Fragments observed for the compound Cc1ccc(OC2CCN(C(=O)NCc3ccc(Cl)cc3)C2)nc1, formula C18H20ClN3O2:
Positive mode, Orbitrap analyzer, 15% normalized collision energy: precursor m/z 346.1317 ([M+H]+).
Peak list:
+++ >30% at m/z 346.131 [C18H21ClN3O2+], 237.079 [C12H14ClN2O+].
++ 5-30% at m/z 70.065 [C4H8N+], 205.097 [C11H13N2O2+], 162.091 [C10H12NO+], 110.060 [C6H8NO+], 179.118 [C10H15N2O+].
+ <5% at m/z 234.068, 125.016.
